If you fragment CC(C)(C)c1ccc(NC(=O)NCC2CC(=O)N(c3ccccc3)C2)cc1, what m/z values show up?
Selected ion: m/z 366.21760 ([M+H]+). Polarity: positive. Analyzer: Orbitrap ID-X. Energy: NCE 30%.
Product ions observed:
ProductMz | Abundance
191.11795 | 100
217.09743 | 47
150.12775 | 39
174.09152 | 9
98.06001 | 8
94.06511 | 8
176.10724 | 3
